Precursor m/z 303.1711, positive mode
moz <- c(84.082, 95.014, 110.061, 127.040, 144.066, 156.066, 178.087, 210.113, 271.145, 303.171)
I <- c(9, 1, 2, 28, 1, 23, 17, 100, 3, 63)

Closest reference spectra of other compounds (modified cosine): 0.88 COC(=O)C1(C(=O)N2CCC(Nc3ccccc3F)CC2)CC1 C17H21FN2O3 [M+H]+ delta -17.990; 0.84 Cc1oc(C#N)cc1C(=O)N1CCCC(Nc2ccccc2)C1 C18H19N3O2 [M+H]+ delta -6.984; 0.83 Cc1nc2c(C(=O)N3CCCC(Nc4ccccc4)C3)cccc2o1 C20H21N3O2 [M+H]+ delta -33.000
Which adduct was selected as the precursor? [M+H]+
What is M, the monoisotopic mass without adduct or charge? 302.1630
Candidate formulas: C17H22N2O3 (+2.6 ppm), C15H24F2N2S (+3.3 ppm), C16H27ClO3 (-3.5 ppm), C15H19FN6 (-5.6 ppm), C17H25ClF2 (+8.4 ppm); 21 CHNOPSFCl formulas within 10 ppm
Formula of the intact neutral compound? C17H22N2O3
Which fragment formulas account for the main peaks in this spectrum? 210.113 C11H16NO3+; 178.087 C10H12NO2+; 156.066 C7H10NO3+; 127.040 C6H7O3+; 84.082 C5H10N+
Groups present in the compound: ester, amide, methoxy, aniline nitrogen, benzene ring, piperidine
Which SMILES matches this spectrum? COC(=O)C1(C(=O)N2CCCC(Nc3ccccc3)C2)CC1
MS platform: Bruker timsTOF Pro 2
Which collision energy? 20 eV
CCS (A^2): 169.1
